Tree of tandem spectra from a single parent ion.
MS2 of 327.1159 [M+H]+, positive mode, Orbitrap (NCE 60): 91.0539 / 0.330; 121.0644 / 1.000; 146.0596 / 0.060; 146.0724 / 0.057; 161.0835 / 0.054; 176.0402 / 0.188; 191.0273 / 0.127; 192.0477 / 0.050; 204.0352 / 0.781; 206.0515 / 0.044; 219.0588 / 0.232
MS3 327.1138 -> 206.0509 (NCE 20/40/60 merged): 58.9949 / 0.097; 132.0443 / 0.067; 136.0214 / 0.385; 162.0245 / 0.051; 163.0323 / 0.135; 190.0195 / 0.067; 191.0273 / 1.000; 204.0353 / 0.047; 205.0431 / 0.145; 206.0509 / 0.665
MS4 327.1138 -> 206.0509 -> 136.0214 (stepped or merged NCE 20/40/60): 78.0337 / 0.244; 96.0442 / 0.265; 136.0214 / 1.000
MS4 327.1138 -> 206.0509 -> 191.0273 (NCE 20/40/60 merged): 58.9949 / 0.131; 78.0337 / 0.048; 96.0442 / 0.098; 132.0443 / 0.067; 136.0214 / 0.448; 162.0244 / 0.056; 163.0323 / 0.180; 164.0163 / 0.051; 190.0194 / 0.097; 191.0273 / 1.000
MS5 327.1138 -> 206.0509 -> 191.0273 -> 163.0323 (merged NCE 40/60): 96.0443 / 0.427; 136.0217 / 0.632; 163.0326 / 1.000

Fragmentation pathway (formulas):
C18H19N2O2S+ -(C8H9O)-> C10H10N2OS+ -(CH3)-> C9H7N2OS+ -(CO)-> C8H7N2S+
{"formula": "C18H18N2O2S", "smiles": "COc1ccc(Nc2nc(Cc3cccc(OC)c3)cs2)cc1"}
